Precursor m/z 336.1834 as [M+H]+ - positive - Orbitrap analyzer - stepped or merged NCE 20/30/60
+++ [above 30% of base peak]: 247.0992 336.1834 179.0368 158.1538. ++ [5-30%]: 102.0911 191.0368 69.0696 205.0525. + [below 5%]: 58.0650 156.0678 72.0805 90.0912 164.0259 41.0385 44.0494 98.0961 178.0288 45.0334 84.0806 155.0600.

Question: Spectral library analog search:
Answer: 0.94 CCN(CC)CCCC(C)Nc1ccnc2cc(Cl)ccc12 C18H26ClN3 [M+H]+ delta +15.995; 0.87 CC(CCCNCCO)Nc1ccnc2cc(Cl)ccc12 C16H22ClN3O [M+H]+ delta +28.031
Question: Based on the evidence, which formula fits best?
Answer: C18H26ClN3O
Question: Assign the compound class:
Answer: Quinolines and derivatives / Aminoquinolines and derivatives
Question: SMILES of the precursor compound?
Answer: CCN(CCO)CCCC(C)Nc1ccnc2cc(Cl)ccc12
Question: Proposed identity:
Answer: Hydroxychloroquine
